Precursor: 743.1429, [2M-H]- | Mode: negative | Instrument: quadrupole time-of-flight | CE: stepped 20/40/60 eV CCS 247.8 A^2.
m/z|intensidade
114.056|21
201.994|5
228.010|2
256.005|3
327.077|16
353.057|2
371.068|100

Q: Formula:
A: C16H15F3N2O3S
Q: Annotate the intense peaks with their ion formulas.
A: 371.068 C16H14F3N2O3S-; 201.994 C8H3F3NS-; 114.056 C5H8NO2-
Q: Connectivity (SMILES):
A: O=C(O)C1CCCN1C(=O)CCc1nc2cc(C(F)(F)F)ccc2s1
